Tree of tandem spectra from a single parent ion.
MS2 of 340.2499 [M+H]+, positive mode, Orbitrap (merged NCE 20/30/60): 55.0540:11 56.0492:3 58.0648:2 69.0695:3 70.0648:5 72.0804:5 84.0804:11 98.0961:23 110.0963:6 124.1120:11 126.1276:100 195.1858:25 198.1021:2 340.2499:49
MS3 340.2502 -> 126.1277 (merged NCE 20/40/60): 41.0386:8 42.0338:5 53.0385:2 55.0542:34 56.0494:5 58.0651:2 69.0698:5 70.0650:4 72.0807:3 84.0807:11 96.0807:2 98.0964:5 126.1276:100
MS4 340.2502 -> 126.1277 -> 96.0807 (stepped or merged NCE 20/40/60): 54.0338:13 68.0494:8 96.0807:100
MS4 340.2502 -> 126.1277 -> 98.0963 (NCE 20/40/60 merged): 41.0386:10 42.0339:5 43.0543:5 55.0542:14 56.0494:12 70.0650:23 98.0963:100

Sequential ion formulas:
C20H30N5+ -(C12H14N4)-> C8H16N+ -(C2H6)-> C6H10N+
C20H30N5+ -(C12H14N4)-> C8H16N+ -(C2H4)-> C6H12N+
formula	C20H29N5
name	4-[2-(5-PHENYL-4H-1,2,4-TRIAZOL-3-YL)PYRROLIDIN-1-YL]-1-PROPYLPIPERIDINE
smiles	CCCN1CCC(N2CCCC2c2nc(-c3ccccc3)n[nH]2)CC1
